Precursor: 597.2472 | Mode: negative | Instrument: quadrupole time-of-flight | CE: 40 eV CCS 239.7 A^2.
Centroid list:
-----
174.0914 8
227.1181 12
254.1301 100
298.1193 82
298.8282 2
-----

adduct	[2M-H]-
formula	C16H17N3O3
smiles	O=C(O)Cn1cc(NC(=O)CC2CCc3ccccc32)cn1
